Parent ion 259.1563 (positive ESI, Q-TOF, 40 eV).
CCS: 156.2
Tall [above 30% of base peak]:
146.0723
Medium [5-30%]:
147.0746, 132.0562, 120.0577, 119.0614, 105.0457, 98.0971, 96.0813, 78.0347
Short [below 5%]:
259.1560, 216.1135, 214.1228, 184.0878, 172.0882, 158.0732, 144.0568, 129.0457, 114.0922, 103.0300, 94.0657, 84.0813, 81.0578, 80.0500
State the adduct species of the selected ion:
[M+H]+
MolecularFormula:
C14H18N4O
Structural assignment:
CN1CCC2OCCN(c3ncccc3C#N)C2C1
So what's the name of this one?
2-{6-methyl-octahydro-2H-pyrido[4,3-b][1,4]oxazin-4-yl}pyridine-3-carbonitrile
